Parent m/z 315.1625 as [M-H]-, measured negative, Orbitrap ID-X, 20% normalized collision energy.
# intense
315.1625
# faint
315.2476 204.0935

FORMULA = C17H21FN4O
